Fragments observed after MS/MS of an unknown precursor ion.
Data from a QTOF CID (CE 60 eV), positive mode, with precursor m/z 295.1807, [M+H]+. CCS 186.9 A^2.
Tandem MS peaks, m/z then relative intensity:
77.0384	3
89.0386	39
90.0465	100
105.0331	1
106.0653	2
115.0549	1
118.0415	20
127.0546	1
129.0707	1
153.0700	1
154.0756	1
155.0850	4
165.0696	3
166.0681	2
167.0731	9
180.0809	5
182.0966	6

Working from [M+H]+: M = 295.1807 - 1.0073 = 294.1734 Da.
15 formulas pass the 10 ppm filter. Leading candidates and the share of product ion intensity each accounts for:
C19H22N2O +0.7 ppm, 98%
C16H23FN2O2 -3.2 ppm, 84%
C17H27O2P -4.9 ppm, 83%
C12H19FN8 +6.0 ppm, 86%
Fragment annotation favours C19H22N2O, with a +0.7 ppm error and RDBE of 10.
The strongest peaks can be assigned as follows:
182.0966 C13H12N+, loss of C6H11NO
180.0809 C13H10N+, loss of C6H13NO
167.0731 C12H9N+, loss of C7H14NO
155.0850 C12H11+, loss of C7H12N2O
118.0415 C8H6O+, loss of C11H17N2
90.0465 C7H6+, loss of C12H17N2O
89.0386 C7H5+, loss of C12H18N2O
Likely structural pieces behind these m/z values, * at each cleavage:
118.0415 *Cc1ccc(C(*)=O)cc1
90.0465 *Cc1ccc(*)cc1
89.0386 *Cc1ccc(*)cc1
This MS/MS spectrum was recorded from C1(NCc2ccc(C(=O)Nc3ccccc3)cc2)CCCC1, which has the formula C19H22N2O.
